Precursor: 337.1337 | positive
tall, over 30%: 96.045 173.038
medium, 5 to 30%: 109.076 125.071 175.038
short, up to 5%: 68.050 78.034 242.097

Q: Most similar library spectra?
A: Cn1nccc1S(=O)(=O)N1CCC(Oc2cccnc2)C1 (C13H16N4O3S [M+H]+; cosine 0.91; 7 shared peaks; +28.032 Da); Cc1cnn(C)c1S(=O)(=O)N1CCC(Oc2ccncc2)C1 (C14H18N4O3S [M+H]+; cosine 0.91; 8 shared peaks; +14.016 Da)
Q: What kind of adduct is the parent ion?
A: [M+H]+
Q: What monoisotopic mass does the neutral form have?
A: 336.1256
Q: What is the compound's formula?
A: C15H20N4O3S
Q: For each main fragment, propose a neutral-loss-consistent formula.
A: 109.076 C6H9N2+, 96.045 C5H6NO+, 68.050 C4H6N+
Q: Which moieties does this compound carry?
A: sulfonamide, pyridine, pyrrolidine, pyrazole
Q: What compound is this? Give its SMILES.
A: Cc1nn(C)c(C)c1S(=O)(=O)N1CCC(Oc2cccnc2)C1
Q: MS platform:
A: Bruker timsTOF Pro 2
Q: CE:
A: 40 eV
Q: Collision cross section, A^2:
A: 176.7
